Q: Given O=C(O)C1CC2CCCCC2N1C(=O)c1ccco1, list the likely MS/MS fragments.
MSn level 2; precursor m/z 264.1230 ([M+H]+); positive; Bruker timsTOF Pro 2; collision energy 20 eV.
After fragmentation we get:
| m/z | rel. int. | ion |
|---|---|---|
| 264.124 | 18 | C14H18NO4+ |
| 218.118 | 100 | C13H16NO2+ |
| 135.081 | 2 | C9H11O+ |
| 112.040 | 8 | C5H6NO2+ |
| 107.086 | 4 | C8H11+ |
| 95.013 | 13 | C5H3O2+ |
